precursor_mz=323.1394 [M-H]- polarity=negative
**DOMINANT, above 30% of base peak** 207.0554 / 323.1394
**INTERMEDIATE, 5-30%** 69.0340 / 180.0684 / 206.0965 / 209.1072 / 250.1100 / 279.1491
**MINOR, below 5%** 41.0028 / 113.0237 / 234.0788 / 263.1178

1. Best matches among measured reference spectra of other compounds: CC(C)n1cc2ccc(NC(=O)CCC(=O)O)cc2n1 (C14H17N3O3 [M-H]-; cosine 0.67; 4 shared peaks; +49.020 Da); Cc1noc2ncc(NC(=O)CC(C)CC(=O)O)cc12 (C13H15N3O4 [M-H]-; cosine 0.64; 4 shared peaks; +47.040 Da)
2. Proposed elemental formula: C19H20N2O3
3. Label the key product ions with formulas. 279.1491 C18H19N2O-; 263.1178 C17H15N2O-; 250.1100 C16H14N2O-; 209.1072 C14H13N2-; 207.0554 C13H7N2O-; 180.0684 C12H8N2-; 113.0237 C5H5O3-; 69.0340 C4H5O-
4. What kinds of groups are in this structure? carboxylic acid, amide, benzene ring, indole
5. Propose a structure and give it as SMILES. CCn1c2ccccc2c2cc(NC(=O)CCCC(=O)O)ccc21
6. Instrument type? Orbitrap ID-X
7. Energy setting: NCE 20/45/60 merged
